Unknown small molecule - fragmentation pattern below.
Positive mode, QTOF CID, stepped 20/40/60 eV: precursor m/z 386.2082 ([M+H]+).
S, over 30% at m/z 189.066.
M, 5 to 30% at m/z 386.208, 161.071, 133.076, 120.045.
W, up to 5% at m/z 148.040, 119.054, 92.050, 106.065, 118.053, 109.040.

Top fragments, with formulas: 189.066 C10H9N2O2+; 161.071 C9H9N2O+; 133.076 C8H9N2+. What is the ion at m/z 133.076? C8H9N2+. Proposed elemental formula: C21H27N3O4. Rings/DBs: 10. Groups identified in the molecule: carboxylic acid; amide; piperidine; furan; pyrazole. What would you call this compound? 2-{2-[1-methyl-3-(5-methylfuran-2-yl)-1H-pyrazole-4-carbonyl]-decahydroisoquinolin-6-yl}acetic acid. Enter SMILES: Cc1ccc(-c2nn(C)cc2C(=O)N2CCC3CC(CC(=O)O)CCC3C2)o1.
